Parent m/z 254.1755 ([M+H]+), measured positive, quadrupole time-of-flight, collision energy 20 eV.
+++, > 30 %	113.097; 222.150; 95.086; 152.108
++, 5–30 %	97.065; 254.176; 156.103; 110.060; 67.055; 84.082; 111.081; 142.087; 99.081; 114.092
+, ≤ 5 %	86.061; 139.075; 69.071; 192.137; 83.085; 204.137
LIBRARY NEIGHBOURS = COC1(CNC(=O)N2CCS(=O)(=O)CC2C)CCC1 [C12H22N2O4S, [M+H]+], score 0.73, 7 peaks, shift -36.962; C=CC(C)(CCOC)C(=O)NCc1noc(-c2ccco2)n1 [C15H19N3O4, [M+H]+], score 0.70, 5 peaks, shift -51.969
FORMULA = C14H23NO3
FRAGMENTS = 222.150 C13H20NO2+; 152.108 C9H14NO+; 113.097 C7H13O+; 97.065 C6H9O+; 95.086 C7H11+
SMILES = C=C(C)C1OCCC1C(=O)NC1CCCC1OC
NAME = (2S,3R)-N-(2-methoxycyclopentyl)-2-(prop-1-en-2-yl)oxolane-3-carboxamide
